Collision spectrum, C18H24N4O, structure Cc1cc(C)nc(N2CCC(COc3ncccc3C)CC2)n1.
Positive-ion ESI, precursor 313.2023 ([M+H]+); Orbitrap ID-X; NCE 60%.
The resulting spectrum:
Mass, Intensity, ion
69.0697, 6, C5H9+
79.0540, 5, C6H7+
81.0697, 7, C6H9+
124.0867, 11, C6H10N3+
125.0707, 11, 
136.0867, 92, C7H10N3+
150.1023, 60, C8H12N3+
162.1024, 15, C9H12N3+
174.1025, 7, C10H12N3+
175.1103, 5, C10H13N3+
176.1181, 29, C10H14N3+
204.1494, 100, C12H18N3+
